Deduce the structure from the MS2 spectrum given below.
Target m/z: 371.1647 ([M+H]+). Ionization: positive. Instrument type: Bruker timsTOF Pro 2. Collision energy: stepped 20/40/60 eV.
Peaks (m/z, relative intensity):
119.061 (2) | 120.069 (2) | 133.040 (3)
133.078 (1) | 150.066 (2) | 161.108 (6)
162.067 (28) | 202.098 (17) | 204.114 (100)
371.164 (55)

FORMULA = C20H23ClN4O
SMILES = O=C(NCc1ccc(N2CCCC2)nc1)N1CCc2c(Cl)cccc2C1
NAME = 5-chloro-N-{[6-(pyrrolidin-1-yl)pyridin-3-yl]methyl}-1,2,3,4-tetrahydroisoquinoline-2-carboxamide
